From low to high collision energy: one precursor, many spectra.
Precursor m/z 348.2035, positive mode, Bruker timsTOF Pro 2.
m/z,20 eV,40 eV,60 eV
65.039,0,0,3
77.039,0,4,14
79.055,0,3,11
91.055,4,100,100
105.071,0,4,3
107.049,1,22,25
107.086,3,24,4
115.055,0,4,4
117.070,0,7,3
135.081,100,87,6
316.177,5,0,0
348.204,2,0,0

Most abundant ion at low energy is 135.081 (C9H11O+); at high energy it is 91.055 (C7H7+).
How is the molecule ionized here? [M+H]+
Which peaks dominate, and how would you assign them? 135.081 C9H11O+; 107.086 C8H11+; 107.049 C7H7O+; 91.055 C7H7+; 79.055 C6H7+; 77.039 C6H5+
Which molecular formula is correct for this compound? C17H25N5O3
Structure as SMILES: CCOc1ccccc1Cn1nnnc1N1CCC(CO)(OC)CC1
